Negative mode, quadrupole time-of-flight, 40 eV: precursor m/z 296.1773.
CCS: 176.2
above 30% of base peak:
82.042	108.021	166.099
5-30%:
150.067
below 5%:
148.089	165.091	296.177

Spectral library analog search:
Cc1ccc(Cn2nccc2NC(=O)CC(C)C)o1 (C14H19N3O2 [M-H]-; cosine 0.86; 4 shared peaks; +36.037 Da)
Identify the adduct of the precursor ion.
[M-H]-
exact_mass_neutral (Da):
297.1841
Neutral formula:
C18H23N3O
Which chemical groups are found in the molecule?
amide, benzene ring, pyrazole
Canonical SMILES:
CCC(C)C(=O)Nc1ccnn1C1CCCc2ccccc21
